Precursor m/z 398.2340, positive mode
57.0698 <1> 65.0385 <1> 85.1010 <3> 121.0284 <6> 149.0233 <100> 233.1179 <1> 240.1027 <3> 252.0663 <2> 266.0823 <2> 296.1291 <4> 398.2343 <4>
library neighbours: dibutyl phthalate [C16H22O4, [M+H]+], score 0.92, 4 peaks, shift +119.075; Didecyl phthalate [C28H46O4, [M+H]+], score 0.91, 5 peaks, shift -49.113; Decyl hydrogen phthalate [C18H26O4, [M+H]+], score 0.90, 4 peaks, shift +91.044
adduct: [M+H]+
formula: C24H31NO4
fragments: 296.1291 C18H18NO3+, 149.0233 C8H5O3+, 121.0284 C7H5O2+
groups: ester; ketone; phenol; aniline nitrogen; benzene ring
name: Diethylamino hydroxybenzoyl hexyl benzoate
smiles: c1cc(C(=O)c2ccccc2C(=O)OCCCCCC)c(O)cc1N(CC)CC
instrument: Orbitrap ID-X
collision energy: merged NCE 20/30/60
